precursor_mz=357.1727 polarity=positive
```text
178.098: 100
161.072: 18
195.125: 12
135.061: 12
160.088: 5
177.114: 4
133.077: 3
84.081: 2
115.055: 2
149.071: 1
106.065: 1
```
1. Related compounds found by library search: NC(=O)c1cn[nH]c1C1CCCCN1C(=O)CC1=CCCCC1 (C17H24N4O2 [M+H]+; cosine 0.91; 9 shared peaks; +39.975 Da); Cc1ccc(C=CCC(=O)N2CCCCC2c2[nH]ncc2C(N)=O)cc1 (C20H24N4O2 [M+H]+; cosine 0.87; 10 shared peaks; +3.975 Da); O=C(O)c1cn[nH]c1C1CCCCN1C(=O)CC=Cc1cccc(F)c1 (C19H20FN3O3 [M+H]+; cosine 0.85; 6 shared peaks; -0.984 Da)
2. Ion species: [M+H]+
3. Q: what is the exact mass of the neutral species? 356.1649
4. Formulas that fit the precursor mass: C19H21FN4O2 (+1.6 ppm), C18H25FO6 (+5.4 ppm), C14H27F2N2O4P (-6.3 ppm), C14H24N6O3S (+6.6 ppm), C16H22F6N2 (-9.2 ppm); 63 CHNOPSFCl formulas within 10 ppm
5. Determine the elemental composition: C19H21FN4O2
6. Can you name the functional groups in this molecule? amide; benzene ring; piperidine; pyrazole; aryl fluoride
7. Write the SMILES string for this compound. NC(=O)c1cn[nH]c1C1CCCCN1C(=O)CC=Cc1cccc(F)c1
8. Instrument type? Bruker timsTOF Pro 2
9. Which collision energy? 40 eV
10. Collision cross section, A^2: 188.2
